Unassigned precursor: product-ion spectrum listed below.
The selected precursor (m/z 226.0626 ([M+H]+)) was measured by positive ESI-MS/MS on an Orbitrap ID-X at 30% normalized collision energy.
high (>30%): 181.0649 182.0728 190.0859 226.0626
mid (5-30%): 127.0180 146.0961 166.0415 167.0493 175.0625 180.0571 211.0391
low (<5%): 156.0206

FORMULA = C11H12ClNO2
GROUPS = carboxylic acid; pyridine; aryl chloride
SMILES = CC1(C)C(C(=O)O)C1c1ccncc1Cl
